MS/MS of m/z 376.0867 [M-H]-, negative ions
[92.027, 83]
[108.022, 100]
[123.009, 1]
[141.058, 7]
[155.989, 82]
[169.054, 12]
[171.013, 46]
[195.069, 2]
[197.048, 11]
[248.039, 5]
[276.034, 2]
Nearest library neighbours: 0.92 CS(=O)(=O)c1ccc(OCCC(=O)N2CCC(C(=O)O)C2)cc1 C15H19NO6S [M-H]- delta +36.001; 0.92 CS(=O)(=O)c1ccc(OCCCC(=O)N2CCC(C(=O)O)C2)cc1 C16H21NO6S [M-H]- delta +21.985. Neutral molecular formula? C18H19NO6S. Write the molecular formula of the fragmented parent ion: C18H18NO6S-. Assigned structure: CC(Oc1ccc(S(C)(=O)=O)cc1)C(=O)Nc1ccc2c(c1)OCCO2. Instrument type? Bruker timsTOF Pro 2. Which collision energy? 60 eV. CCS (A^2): 194.3.
